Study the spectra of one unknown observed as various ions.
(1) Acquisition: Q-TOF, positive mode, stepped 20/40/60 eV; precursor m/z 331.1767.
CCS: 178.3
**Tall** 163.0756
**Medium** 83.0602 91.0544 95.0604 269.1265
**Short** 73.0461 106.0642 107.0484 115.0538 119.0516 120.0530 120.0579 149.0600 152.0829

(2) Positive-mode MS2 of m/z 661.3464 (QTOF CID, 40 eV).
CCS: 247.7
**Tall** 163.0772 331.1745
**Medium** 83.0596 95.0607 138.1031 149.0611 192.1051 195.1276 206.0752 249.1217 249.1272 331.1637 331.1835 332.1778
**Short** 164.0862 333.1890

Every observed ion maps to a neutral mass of 330.1694 from 331.1767 as [M+H]+; 330.1696 from 661.3464 as [2M+H]+.
From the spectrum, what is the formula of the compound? C17H22N4O3
Fragmentation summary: from the [M+H]+ precursor, 163.0756 C10H11O2+, 149.0600 C9H9O2+, 95.0604 C5H7N2+, 91.0544 C7H7+, 83.0602 C4H7N2+
Enter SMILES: CC(NC(=O)N(C)Cc1cnn(C)c1)c1ccc2c(c1)OCCO2
